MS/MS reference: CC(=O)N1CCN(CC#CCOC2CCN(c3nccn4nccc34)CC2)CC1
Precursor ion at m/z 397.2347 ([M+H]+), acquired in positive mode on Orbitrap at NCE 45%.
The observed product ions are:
137.107 4 C8H13N2+
147.066 100 C7H7N4+
173.082 8 C9H9N4+
201.113 75 C11H13N4+
271.155 2 C15H19N4O+
355.223 2 C19H27N6O+
397.234 7 C21H29N6O2+
